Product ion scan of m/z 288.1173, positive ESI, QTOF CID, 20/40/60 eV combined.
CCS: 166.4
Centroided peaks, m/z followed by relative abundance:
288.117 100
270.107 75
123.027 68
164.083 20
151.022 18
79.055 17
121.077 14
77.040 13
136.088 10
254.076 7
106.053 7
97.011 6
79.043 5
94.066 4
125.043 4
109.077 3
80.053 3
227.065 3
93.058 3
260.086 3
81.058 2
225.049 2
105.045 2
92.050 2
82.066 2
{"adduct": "[M+H]+", "formula": "C15H17N3OS", "fragments": "270.107 C15H16N3S+, 164.083 C8H10N3O+, 123.027 C7H7S+", "smiles": "N(C(=O)c1sccc1C1CC1)c1ccc(N(C)C)cn1"}
